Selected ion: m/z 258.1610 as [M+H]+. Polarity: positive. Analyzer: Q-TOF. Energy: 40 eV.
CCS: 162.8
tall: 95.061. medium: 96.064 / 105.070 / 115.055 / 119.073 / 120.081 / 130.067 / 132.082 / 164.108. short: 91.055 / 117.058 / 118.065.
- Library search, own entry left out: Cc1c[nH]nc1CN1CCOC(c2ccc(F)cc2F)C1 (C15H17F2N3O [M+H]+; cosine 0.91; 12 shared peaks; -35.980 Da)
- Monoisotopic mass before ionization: 257.1528
- Candidate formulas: C15H19N3O (+3.5 ppm), C8H16FN9 (+9.5 ppm), C12H23N3OS (-9.6 ppm); 9 CHNOPSFCl formulas within 10 ppm
- Composition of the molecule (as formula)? C15H19N3O
- Which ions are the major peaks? 164.108 C10H14NO+; 132.082 C9H10N+; 95.061 C5H7N2+
- Structure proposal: Cc1c[nH]nc1CN1CCOC(c2ccccc2)C1
